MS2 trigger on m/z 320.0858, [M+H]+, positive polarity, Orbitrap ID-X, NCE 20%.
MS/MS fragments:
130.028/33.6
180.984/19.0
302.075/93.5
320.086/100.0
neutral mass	319.0779
candidate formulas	C8H18ClN3O8 (+0.9 ppm), C18H13N3OS (+1.9 ppm), C7H13ClF3N7O2 (+4.4 ppm); 34 CHNOPSFCl formulas within 5 ppm
formula	C18H13N3OS
fragments	302.075 C18H12N3S+, 130.028 C8H4NO+
neutral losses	H2O (water) to 302.075
rdbe	14
smiles	c1(-c2csc(C)n2)ccccc1NC(=O)c1cccc(C#N)c1
